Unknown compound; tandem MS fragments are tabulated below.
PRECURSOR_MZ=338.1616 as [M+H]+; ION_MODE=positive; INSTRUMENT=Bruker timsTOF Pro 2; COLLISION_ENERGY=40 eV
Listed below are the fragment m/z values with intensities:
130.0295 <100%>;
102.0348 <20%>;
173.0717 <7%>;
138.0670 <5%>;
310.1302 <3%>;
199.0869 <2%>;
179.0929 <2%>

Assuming [M+H]+, what neutral mass results? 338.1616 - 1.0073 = 337.1543 Da.
Of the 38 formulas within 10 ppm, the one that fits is C18H19N5O2 (+1.3 ppm, RDBE 12).
Peak-by-peak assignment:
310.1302 C16H16N5O2+, loss of ethylene (C2H4)
173.0717 C10H9N2O+, loss of C8H11N3O
138.0670 C6H8N3O+, loss of C12H12N2O
130.0295 C8H4NO+, loss of C10H16N4O
102.0348 C7H4N+, loss of C11H16N4O2
The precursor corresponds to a C18H19N5O2 species with structure CCOc1ccnc(N2CCN(C(=O)c3ccc(C#N)cc3)CC2)n1.
